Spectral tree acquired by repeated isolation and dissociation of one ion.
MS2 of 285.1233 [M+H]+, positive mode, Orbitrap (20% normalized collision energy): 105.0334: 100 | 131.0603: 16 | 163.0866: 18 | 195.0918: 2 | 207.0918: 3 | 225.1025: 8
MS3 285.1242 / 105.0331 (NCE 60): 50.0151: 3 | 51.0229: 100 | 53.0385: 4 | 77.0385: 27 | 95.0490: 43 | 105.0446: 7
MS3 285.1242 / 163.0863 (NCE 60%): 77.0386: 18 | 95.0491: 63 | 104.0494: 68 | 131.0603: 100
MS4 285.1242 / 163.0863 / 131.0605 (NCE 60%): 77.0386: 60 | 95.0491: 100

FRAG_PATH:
C16H17N2O3+, minus C9H12N2O2 gives C7H5O+
C16H17N2O3+, minus C7H6O2 gives C9H11N2O+, minus CH4O gives C8H7N2+
{"formula": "C16H16N2O3", "smiles": "COCC(=O)Nc1ccccc1NC(=O)c1ccccc1"}
